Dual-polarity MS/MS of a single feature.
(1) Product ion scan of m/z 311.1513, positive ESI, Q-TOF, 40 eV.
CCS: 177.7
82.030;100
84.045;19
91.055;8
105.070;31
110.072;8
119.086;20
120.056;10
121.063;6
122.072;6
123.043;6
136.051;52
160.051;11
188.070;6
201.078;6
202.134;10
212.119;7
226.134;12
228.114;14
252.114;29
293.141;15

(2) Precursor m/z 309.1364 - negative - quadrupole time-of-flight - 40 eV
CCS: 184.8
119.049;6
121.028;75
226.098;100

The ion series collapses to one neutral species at 310.1440 from 311.1513 as [M+H]+, 310.1437 from 309.1364 as [M-H]-.
1. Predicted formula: C17H18N4O2
2. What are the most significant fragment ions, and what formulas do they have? from the [M-H]- precursor, 226.098 C13H12N3O-
3. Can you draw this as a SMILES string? Cc1cc(C(=O)Nc2cc(CCc3ccccc3C)n[nH]2)on1
